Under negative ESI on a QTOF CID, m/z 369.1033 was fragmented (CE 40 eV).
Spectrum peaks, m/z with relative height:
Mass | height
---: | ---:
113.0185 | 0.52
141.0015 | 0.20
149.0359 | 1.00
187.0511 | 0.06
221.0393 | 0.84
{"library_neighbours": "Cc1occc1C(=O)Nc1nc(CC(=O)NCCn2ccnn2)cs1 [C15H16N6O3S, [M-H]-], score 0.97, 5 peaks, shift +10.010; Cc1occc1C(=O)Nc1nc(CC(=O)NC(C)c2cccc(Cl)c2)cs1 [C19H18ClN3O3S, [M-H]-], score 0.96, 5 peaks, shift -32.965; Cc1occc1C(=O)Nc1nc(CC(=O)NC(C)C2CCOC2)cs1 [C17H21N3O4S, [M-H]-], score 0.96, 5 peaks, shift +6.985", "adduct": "[M-H]-", "formula": "C18H18N4O3S", "fragments": "221.0393 C10H9N2O2S-; 113.0185 C4H5N2S-", "smiles": "Cc1occc1C(=O)Nc1nc(CC(=O)NCCc2cccnc2)cs1"}
